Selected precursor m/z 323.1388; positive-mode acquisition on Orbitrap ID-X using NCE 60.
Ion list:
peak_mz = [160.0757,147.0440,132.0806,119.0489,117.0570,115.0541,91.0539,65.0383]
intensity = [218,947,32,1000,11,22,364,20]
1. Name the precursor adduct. [M+H]+
2. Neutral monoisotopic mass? 322.1317
3. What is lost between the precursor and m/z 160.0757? C9H9NO2
4. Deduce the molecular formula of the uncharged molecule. C19H18N2O3
5. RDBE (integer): 12
6. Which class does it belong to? Indoles and derivatives
7. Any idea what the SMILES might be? O=C(C=Cc1ccc(O)cc1)NCCc1c[nH]c2ccc(O)cc12
8. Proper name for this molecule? N-(p-Coumaroyl) Serotonin
9. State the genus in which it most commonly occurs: Carthamus
